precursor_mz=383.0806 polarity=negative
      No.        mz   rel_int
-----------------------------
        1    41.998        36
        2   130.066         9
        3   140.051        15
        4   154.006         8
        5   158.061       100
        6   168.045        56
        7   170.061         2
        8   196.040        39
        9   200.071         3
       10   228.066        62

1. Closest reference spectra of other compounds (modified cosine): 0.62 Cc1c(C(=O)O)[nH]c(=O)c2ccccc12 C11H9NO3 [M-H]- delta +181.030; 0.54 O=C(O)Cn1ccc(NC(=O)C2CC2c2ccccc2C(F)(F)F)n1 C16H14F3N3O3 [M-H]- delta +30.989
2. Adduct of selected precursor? [M-H]-
3. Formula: C20H17ClN2O4
4. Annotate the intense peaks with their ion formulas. 228.066 C13H10NO3-, 196.040 C12H6NO2-, 168.045 C11H6NO-, 158.061 C10H8NO-, 41.998 CNO-
5. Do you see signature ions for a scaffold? 41.998 = cyanate
6. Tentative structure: COC(=O)C(Cc1cc(=O)[nH]c2ccccc12)NC(=O)c1ccc(Cl)cc1
7. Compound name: Rebamipide methyl ester
8. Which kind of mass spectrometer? Orbitrap ID-X, MSn scans merged into one pseudo-MS2
9. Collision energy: NCE 20/30/40/60 merged
